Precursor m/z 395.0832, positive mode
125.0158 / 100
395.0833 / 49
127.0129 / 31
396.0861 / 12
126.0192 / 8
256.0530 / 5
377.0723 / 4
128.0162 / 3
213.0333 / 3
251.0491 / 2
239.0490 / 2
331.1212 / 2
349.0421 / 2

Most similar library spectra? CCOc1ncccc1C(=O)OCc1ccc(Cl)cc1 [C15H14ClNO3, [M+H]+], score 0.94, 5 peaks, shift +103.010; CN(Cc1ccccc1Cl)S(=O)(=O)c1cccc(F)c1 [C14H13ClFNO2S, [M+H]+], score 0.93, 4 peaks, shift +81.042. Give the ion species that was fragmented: [M+H]+. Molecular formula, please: C18H19ClN2O4S. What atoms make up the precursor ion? C18H20ClN2O4S+. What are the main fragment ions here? 377.0723 C18H18ClN2O3S+, 125.0158 C7H6Cl+. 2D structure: O=S(=O)(Cc1noc2ccccc12)N(CCCO)Cc1cccc(Cl)c1. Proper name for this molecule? 1-(1,2-benzoxazol-3-yl)-N-[(3-chlorophenyl)methyl]-N-(3-hydroxypropyl)methanesulfonamide. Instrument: Bruker timsTOF Pro 2. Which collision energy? 20 eV. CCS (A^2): 178.7.
